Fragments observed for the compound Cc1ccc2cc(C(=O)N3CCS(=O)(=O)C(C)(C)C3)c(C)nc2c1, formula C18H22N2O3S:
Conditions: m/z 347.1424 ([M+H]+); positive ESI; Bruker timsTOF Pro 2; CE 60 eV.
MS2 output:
| m/z | intensité | attribution |
| :--- | :--- | :--- |
| 128.0625 | 0.17 |  |
| 129.0705 | 0.38 |  |
| 141.0579 | 0.30 |  |
| 156.0815 | 1.00 | C11H10N+ |
| 158.0961 | 0.18 | C11H12N+ |
| 171.1048 | 0.15 |  |
| 184.0763 | 0.10 | C12H10NO+ |
| 186.0920 | 0.16 | C12H12NO+ |
Ion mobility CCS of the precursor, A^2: 184.7
